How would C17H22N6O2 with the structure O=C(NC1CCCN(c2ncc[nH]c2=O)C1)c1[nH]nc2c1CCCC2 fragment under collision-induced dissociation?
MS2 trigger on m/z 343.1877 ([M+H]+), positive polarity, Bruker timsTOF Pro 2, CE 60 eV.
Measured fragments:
{"mz": [149.072,150.067,124.051,178.098,97.040,136.051,112.051,69.045,80.049,148.088,123.056,122.072,95.024,77.039,121.040,94.040,94.066,95.061,121.076],
 "intensity": [100,89,57,33,23,14,11,10,9,9,8,8,8,7,6,6,6,6,6]}
